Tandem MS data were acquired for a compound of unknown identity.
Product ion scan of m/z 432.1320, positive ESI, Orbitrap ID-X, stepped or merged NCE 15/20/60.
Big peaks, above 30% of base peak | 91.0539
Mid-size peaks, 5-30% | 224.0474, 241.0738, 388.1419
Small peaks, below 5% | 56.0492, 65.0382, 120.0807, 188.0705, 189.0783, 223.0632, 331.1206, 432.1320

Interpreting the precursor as [M+H]+ gives M = 432.1320 - 1.0073, i.e. 431.1247 Da.
Mass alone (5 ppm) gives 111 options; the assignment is C21H22ClN3O5, error -0.2 ppm, RDBE 12.
Consistent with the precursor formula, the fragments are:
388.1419 C20H23ClN3O3+, loss of carbon dioxide (CO2)
241.0738 C11H14ClN2O2+, loss of C10H9NO3
224.0474 C11H11ClNO2+, loss of C10H12N2O3
120.0807 C8H10N+, loss of C13H13ClN2O5
91.0539 C7H7+, loss of C14H16ClN3O5; benzyl/tropylium
65.0382 C5H5+, loss of C16H18ClN3O5
Bond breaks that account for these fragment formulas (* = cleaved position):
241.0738 *NCCN1Cc2cc(Cl)ccc2OCC1=O
224.0474 *CCN1Cc2cc(Cl)ccc2OCC1=O
91.0539 *Cc1ccccc1
So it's O=C(CNC(=O)OCc1ccccc1)NCCN1Cc2cc(Cl)ccc2OCC1=O, which fits C21H22ClN3O5.
